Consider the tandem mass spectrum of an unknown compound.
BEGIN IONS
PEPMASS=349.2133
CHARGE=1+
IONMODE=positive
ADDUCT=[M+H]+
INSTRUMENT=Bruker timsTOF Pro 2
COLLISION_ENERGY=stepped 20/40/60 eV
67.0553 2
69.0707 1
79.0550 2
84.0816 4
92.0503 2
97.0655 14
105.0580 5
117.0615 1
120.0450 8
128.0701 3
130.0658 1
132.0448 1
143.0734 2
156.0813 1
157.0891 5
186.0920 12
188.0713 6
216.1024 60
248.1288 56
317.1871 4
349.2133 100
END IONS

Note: [M+H]+ assumed; M = 349.2133 - 1.0073 = 348.2060 Da.
Candidates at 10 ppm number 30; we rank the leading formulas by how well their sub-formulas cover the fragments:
C19H28N2O4 +3.2 ppm, 96%
C12H25FN8O3 +7.6 ppm, 80%
C12H28N8O2S +1.2 ppm, 79%
C9H26F2N8O4 +4.4 ppm, 72%
C16H30ClFN4O -9.2 ppm, 53%
Looks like C19H28N2O4 is the answer: fragments fit, +3.2 ppm, RDBE 7.
How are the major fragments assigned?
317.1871 C18H25N2O3+, loss of methanol (CH4O)
248.1288 C14H18NO3+, loss of C5H11NO
216.1024 C13H14NO2+, loss of C6H15NO2
188.0713 C11H10NO2+, loss of C8H19NO2
186.0920 C12H12NO+, loss of C7H17NO3
157.0891 C11H11N+, loss of C8H18NO4
120.0450 C7H6NO+, loss of C12H23NO3
105.0580 C7H7N+, loss of C12H22NO4
97.0655 C6H9O+, loss of C13H20N2O3
Substructure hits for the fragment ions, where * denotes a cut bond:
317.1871 *C1(CNc2ccc(C(=O)N3CCC(O)CC3)cc2)CCOCC1
248.1288 *C(=O)c1ccc(NCC2(OC)CCOCC2)cc1
216.1024 *C(=O)c1ccc(NCC2(*)CCOCC2)cc1
186.0920 *c1ccc(C(=O)N2CCC(*)CC2)cc1
Assigned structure COC1(CNc2ccc(C(=O)N3CCC(O)CC3)cc2)CCOCC1; molecular formula C19H28N2O4.
